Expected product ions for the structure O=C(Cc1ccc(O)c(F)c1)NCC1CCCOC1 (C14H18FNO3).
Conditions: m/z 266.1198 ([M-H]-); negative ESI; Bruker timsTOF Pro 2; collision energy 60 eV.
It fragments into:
75.024 999 [C6H3-], 103.019 867 [C7H3O-], 124.034 764 [C7H5FO-], 138.036 526 [C7H5FNO-], 111.026 475 [C6H4FO-], 77.041 414, 95.030 165 [C6H4F-], 136.022 145, 91.019 135 [C6H3O-], 123.026 104 [C7H4FO-], 152.025 89, 151.016 86
Collision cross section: 165.2
